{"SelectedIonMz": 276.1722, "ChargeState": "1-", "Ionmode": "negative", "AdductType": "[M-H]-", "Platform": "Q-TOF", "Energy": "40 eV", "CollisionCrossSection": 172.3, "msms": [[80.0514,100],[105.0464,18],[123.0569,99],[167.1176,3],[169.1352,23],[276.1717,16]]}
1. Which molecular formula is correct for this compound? C15H23N3O2
2. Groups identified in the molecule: amide; lactam
3. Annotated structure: Cc1cc[nH]c1C(=O)NC1CCC(=O)NC1C(C)(C)C
